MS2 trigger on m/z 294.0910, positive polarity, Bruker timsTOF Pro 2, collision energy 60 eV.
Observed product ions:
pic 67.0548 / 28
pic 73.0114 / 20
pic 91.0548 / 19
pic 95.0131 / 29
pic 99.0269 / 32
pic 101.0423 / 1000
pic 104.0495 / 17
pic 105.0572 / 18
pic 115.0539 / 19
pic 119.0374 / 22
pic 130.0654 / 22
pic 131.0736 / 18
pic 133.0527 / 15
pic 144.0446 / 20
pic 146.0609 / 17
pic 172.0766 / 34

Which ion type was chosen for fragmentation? [M+H]+
Elemental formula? C13H15N3O3S
SMILES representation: c1(CNC(=O)C2CCCSC2)noc(-c2ccco2)n1
